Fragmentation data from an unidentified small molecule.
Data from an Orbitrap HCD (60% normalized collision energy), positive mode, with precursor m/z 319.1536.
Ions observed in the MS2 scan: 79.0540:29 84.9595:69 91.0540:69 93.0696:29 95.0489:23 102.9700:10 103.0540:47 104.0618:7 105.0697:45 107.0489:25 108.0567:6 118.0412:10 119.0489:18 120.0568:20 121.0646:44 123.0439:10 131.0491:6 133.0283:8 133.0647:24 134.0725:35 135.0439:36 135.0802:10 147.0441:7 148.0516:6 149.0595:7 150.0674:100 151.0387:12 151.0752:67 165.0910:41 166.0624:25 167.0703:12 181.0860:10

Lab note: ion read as [M+H]+, so M = 319.1536 - 1.0073 = 318.1463 Da.
22 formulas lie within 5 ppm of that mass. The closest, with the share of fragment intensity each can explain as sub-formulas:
C16H24F2O2S -0.6 ppm, 88%
C18H22O5 -1.3 ppm, 91%
C12H23N4O4P +2.0 ppm, 88%
C11H22N6O3S -3.4 ppm, 88%
Parsimony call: C18H22O5 (-1.3 ppm, RDBE 8) beats C16H24F2O2S, which covers the fragments equally but needs more heteroatom kinds.
The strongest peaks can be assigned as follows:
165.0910 C10H13O2+, loss of C8H10O3
151.0752 C9H11O2+, loss of C9H12O3
150.0674 C9H10O2+, loss of C9H13O3
121.0646 C8H9O+, loss of C10H14O4; methoxybenzyl
105.0697 C8H9+, loss of C10H14O5
103.0540 C8H7+, loss of C10H16O5
91.0540 C7H7+, loss of C11H16O5; benzyl/tropylium
Rough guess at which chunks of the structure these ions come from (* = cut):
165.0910 *CCc1ccc(OC)c(OC)c1
151.0752 *Cc1ccc(OC)c(OC)c1
150.0674 *Cc1ccc(OC)c(OC)c1
The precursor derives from Chrysotoxine (C18H22O5), SMILES COc1ccc(CCc2cc(OC)c(O)c(OC)c2)cc1OC.
Which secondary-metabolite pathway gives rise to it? Shikimates and Phenylpropanoids > Stilbenoids > Monomeric stilbenes
